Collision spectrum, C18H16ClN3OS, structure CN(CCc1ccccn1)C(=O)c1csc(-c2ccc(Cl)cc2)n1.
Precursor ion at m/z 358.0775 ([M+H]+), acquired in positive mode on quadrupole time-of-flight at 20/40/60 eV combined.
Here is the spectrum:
#m/z,intensità
78.034,9
106.065,100
150.011,3
193.983,4
221.978,11
253.020,6
358.078,21
